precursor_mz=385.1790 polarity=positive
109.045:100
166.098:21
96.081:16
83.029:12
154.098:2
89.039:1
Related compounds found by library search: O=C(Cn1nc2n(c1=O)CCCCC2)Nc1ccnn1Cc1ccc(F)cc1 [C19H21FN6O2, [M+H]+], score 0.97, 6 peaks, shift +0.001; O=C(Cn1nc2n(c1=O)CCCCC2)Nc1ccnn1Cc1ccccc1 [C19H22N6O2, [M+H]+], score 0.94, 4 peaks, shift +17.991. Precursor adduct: [M+H]+. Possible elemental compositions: C19H21FN6O2 (+1.9 ppm), C19H29O6P (+4.0 ppm), C22H20N6O (+4.9 ppm); 88 CHNOPSFCl formulas within 10 ppm. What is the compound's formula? C19H21FN6O2. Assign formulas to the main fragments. 166.098 C8H12N3O+, 109.045 C7H6F+. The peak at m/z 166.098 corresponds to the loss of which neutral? C11H10FN3O. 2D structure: O=C(Cn1nc2n(c1=O)CCCCC2)Nc1ccnn1Cc1ccccc1F. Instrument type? Bruker timsTOF Pro 2. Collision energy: 60 eV. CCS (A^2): 191.3.
